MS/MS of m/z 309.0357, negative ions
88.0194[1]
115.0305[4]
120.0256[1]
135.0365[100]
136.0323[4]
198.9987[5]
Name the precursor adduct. [M-H]-. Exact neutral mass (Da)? 310.0424. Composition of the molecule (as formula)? C13H11FN2O4S. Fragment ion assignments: 198.9987 C7H4FN2O2S-. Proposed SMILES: N#Cc1ccc(S(=O)(=O)NC2C=CC(C(=O)O)C2)cc1F. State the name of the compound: 4-(4-cyano-3-fluorobenzenesulfonamido)cyclopent-2-ene-1-carboxylic acid. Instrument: Bruker timsTOF Pro 2. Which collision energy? 40 eV. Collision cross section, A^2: 165.5.
